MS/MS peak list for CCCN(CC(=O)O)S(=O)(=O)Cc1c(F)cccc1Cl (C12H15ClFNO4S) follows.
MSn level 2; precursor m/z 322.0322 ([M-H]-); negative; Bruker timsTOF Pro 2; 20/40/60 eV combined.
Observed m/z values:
M/Z, Abundance [%], label
143.0069, 100, C7H5ClF-
116.0720, 37, C5H10NO2-
322.0315, 22, C12H14ClFNO4S-
206.9682, 17, 
278.0417, 8, C11H14ClFNO2S-
185.9541, 3, C7H3ClO2S-
CCS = 169.6
